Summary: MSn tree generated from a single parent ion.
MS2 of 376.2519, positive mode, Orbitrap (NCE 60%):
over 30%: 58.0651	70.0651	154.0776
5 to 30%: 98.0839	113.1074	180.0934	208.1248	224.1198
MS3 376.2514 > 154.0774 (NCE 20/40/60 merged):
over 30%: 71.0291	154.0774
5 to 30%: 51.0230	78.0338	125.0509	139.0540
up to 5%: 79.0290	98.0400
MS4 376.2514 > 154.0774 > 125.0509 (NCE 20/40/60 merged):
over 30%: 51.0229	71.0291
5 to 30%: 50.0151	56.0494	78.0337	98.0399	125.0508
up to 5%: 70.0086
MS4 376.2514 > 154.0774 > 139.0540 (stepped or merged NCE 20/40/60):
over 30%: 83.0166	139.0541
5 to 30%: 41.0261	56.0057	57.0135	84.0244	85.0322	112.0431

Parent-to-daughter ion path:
C20H31FN5O+ -(C13H22N2O)-> C7H9FN3+ -(CH3N)-> C6H6FN2+
C20H31FN5O+ -(C13H22N2O)-> C7H9FN3+ -(CH3)-> C6H6FN3+
ADDUCT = [M+H]+
FORMULA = C20H30FN5O
SMILES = C1CN(C)CCN1CC#CCOC1CCN(c2ncnc(CC)c2F)CC1
